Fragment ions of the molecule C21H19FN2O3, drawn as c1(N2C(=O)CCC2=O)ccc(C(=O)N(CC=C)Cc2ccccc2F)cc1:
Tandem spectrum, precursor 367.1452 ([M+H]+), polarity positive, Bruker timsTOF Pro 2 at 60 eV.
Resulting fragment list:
mz,intensity,formula
83.0292,16,
104.0499,4,C7H6N+
109.0449,100,C7H6F+
120.0446,8,C7H6NO+
132.0445,8,C8H6NO+
202.0505,4,C11H8NO3+
CCS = 189.3
